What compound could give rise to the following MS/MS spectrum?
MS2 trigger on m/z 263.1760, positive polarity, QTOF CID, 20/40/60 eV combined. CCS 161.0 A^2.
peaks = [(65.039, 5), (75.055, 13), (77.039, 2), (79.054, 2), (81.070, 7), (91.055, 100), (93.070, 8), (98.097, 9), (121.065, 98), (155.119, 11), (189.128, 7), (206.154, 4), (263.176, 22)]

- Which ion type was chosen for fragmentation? [M+H]+
- State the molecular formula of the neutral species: C15H22N2O2
- SMILES: COc1ccccc1C1(CNC(=O)CN)CCCC1
